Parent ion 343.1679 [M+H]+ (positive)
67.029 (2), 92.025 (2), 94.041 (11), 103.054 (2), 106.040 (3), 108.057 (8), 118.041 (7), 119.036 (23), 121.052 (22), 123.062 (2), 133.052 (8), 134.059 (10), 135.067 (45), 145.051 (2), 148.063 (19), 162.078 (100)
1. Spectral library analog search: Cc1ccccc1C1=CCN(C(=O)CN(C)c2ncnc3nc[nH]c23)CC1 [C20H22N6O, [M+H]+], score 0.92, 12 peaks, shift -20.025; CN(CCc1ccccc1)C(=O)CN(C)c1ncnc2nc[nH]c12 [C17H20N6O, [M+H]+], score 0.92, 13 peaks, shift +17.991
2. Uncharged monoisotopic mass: 342.1604
3. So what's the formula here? C17H19FN6O
4. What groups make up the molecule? amide, benzene ring, imidazole, pyrimidine, aryl fluoride
5. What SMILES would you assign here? CN(CCc1ccc(F)cc1)C(=O)CN(C)c1ncnc2nc[nH]c12
6. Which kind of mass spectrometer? Bruker timsTOF Pro 2
7. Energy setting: 60 eV
8. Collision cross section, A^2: 167.2
